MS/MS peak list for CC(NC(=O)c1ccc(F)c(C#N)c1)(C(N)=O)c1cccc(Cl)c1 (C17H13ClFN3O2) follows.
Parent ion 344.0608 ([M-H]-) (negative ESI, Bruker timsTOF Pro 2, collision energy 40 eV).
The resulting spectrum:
74.0034 132
100.0198 260
111.0007 36
120.0256 999
180.0219 34
CCS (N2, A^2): 186.8
